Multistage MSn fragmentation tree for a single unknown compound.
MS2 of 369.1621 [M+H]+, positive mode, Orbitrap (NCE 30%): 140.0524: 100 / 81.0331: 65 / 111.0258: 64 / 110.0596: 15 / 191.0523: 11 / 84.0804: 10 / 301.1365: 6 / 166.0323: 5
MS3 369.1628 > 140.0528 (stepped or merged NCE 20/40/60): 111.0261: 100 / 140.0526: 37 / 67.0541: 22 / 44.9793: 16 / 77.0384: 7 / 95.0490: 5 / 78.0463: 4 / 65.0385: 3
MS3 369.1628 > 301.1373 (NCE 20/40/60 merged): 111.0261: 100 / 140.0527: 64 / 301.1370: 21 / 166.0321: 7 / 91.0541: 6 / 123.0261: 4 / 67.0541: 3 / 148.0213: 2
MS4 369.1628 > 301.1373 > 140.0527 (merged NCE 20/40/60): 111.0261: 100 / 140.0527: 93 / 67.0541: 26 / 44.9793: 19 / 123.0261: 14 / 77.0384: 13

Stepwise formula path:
C21H25N2O2S+ -(C14H15NO2)-> C7H10NS+
C21H25N2O2S+ -(C4H4O)-> C17H21N2OS+ -(C10H11NO)-> C7H10NS+
Neutral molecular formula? C21H24N2O2S. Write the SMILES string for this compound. O=C(NCCCc1ccccc1)N(CCc1cccs1)Cc1ccco1.
